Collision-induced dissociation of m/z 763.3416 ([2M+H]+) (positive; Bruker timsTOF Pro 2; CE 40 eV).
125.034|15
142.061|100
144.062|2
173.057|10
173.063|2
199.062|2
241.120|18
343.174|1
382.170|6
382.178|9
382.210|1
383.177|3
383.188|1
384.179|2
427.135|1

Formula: C19H22F3N3O2. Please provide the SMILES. Cn1nc(C(=O)NC(c2cccc(C(F)(F)F)c2)C2CCCCC2)cc1O.
